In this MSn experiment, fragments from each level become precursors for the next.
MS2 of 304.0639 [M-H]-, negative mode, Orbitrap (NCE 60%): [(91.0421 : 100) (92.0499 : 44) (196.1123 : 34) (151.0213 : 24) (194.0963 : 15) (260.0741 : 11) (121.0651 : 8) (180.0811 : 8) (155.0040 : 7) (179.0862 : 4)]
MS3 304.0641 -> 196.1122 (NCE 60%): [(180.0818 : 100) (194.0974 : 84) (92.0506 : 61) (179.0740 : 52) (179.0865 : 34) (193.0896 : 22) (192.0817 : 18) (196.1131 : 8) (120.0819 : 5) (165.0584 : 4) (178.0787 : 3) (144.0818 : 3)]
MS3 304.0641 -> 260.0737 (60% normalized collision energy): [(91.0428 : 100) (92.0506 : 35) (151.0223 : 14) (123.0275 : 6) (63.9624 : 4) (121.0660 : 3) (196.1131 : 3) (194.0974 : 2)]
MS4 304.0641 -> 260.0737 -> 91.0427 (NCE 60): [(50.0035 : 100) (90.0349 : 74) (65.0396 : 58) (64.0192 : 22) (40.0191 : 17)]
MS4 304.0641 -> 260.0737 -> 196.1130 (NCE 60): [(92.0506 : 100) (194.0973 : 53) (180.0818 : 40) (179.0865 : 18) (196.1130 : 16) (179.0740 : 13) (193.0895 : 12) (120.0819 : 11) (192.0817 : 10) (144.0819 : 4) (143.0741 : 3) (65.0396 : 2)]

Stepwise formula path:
C15H14NO4S- -(CO2)-> C14H14NO2S- -(C8H9O2S)-> C6H5N-
FORMULA	C15H15NO4S
SMILES	Cc1ccc(C)c(S(=O)(=O)Nc2ccccc2C(=O)O)c1
